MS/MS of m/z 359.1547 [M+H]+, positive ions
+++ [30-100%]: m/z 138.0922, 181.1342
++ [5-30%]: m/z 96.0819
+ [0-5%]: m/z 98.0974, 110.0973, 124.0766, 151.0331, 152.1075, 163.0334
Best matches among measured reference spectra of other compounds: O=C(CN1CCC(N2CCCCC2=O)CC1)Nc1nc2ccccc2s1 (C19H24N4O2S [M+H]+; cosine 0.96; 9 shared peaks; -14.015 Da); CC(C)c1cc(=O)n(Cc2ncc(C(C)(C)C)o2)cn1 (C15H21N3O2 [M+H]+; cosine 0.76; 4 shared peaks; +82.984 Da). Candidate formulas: C18H22N4O2S (+3.0 ppm), C11H23FN4O8 (-7.2 ppm), C11H19FN10OS (+7.3 ppm), C15H28F2O3S2 (+7.3 ppm), C9H21F2N8O3P (+8.9 ppm); 77 CHNOPSFCl formulas within 10 ppm. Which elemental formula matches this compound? C18H22N4O2S. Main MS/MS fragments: 181.1342 C10H17N2O+; 152.1075 C9H14NO+; 138.0922 C8H12NO+; 110.0973 C7H12N+; 96.0819 C6H10N+. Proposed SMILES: O=C(CN1CCC(N2CCCC2=O)CC1)Nc1nc2ccccc2s1. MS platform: Bruker timsTOF Pro 2. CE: 40 eV. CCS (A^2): 185.2.
